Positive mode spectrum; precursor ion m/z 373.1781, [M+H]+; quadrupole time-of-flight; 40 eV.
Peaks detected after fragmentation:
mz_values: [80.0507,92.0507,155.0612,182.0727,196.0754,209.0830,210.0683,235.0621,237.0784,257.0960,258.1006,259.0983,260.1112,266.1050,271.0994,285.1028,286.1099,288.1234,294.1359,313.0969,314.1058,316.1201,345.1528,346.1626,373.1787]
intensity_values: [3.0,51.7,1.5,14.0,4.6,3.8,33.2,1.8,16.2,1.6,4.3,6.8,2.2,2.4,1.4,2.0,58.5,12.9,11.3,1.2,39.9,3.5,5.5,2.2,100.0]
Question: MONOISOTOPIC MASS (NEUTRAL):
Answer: 372.1699
Question: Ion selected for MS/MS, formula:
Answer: C21H21N6O+
Question: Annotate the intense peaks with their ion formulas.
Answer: 314.1058 C18H12N5O+, 286.1099 C17H12N5+, 92.0507 C6H6N+
Question: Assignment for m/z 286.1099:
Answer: C17H12N5+
Question: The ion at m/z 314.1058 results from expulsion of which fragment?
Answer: C3H9N
Question: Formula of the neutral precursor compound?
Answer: C21H20N6O
Question: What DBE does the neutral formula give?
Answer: 15
Question: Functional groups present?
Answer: amide; pyridine; pyrazole
Question: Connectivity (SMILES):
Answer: CCN(C)C(=O)c1cc(-c2cccnc2)nc2c1cnn2Cc1cccnc1
